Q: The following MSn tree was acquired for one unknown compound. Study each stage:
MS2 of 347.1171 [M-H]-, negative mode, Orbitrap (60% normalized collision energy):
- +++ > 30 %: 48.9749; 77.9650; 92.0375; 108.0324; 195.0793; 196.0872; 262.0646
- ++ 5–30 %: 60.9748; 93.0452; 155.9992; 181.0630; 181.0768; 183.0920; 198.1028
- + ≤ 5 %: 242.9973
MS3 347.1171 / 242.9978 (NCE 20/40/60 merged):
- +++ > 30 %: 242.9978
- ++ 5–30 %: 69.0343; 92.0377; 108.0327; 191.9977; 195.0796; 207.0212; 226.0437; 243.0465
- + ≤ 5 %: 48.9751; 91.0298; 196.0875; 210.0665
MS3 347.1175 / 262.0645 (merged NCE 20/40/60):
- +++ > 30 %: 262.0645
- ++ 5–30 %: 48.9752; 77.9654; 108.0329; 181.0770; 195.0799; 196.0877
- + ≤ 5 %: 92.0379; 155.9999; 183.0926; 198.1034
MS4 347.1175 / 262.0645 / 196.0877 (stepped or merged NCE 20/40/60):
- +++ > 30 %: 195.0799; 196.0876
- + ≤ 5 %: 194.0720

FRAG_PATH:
C16H19N4O3S-, minus C4H7NO gives C12H12N3O2S-
{"formula": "C16H20N4O3S", "class": "Pyridines and derivatives / Pyridinesulfonamides", "name": "Torasemide", "smiles": "Cc1cccc(Nc2ccncc2S(=O)(=O)NC(=O)NC(C)C)c1"}
